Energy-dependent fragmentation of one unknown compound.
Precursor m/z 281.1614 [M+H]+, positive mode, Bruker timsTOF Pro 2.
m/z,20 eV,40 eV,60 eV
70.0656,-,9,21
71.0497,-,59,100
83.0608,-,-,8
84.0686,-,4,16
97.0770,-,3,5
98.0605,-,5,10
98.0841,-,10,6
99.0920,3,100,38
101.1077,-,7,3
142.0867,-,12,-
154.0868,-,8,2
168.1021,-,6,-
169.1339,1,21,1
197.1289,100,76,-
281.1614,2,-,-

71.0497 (C4H7O+) becomes the base peak at high energy, while 197.1289 (C10H17N2O2+) holds that role at low energy.
formula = C13H20N4O3
smiles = Cc1noc(CN2CCN(C(=O)C3CCCO3)CC2)n1
